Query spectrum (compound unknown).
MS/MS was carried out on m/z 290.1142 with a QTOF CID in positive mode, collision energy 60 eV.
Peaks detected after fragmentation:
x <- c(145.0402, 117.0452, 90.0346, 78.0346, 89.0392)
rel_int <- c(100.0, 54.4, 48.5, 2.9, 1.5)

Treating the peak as [M+H]+ leaves a neutral of 290.1142 - 1.0073 = 289.1069 Da.
10 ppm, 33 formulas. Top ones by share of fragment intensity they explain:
C14H15N3O4 +2.3 ppm, 100%
C15H11N7 -2.3 ppm, 100%
C12H20NO5P -3.4 ppm, 100%
C14H16ClN5 -8.6 ppm, 100%
Coverage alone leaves C14H15N3O4 and C15H11N7 tied. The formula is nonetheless C14H15N3O4 (+2.3 ppm, RDBE 9).
Interpretation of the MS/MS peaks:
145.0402 C8H5N2O+, loss of C6H11NO3
117.0452 C7H5N2+, loss of C7H11NO4
90.0346 C6H4N+, loss of C8H12N2O4
Substructures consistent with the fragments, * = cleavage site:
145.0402 *C(=O)c1cnn2ccccc12
117.0452 *c1cnn2ccccc12
Spectrum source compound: c1nn2ccccc2c1C(=O)N1CCOC(CC(=O)O)C1, C14H15N3O4.
